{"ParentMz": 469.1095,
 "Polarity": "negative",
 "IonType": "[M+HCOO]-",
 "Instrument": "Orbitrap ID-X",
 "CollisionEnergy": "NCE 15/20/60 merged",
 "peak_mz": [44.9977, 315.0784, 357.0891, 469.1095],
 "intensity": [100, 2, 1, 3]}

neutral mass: 424.1111
candidate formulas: C21H25ClO5S (+0.4 ppm), C13H29ClN2O7S2 (+1.9 ppm), C17H23F2O8P (+3.4 ppm); 124 CHNOPSFCl formulas within 5 ppm
formula: C21H25ClO5S
smiles: CCOc1ccc(Cc2cc(C3OC(SC)C(O)C(O)C3O)ccc2Cl)cc1
name: Sotagliflozin
